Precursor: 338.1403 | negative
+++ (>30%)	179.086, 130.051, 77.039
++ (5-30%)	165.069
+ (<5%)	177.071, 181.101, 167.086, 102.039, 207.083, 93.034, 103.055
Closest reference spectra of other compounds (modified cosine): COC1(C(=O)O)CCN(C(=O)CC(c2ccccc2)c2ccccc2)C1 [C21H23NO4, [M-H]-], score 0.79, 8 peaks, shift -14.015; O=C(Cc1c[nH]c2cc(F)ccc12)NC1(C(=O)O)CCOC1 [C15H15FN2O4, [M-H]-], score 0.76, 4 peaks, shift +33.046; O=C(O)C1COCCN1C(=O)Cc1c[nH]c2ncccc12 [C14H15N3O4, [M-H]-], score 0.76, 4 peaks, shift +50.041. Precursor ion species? [M-H]-. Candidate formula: C20H21NO4. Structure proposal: O=C(O)C1COCCN1C(=O)CC(c1ccccc1)c1ccccc1. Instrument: Bruker timsTOF Pro 2. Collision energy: 60 eV. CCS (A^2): 186.2.
